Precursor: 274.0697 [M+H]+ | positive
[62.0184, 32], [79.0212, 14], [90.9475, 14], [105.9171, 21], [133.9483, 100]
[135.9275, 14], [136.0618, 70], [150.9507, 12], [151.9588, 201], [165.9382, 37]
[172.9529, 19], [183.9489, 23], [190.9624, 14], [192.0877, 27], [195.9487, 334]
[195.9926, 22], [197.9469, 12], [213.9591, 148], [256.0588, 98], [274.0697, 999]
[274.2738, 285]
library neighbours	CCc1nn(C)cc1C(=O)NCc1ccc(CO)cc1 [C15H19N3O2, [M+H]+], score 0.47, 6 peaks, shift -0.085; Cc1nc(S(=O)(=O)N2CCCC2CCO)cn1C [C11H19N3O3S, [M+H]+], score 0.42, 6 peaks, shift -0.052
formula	C8H12N5O4P
instrument	Orbitrap ID-X
collision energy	NCE 20%
